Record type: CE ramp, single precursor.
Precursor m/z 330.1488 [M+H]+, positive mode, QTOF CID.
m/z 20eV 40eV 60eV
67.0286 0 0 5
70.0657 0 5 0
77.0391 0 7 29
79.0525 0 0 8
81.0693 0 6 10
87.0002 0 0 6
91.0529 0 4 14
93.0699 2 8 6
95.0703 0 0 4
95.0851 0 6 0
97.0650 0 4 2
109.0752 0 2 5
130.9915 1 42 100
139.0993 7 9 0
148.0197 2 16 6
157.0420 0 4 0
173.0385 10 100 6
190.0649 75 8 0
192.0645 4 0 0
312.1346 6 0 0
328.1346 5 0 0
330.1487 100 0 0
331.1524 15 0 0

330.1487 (C14H24N3O4S+) is most intense at low collision energy but is overtaken by 130.9915 (C3H3N2O2S+) at high collision energy.
Question: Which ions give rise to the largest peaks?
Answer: 130.9915 C3H3N2O2S+; 91.0529 C7H7+; 77.0391 C6H5+
Question: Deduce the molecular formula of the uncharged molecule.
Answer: C14H23N3O4S
Question: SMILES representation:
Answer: CC(C)n1cnc(S(=O)(=O)NC2CC(O)C23CCOCC3)c1
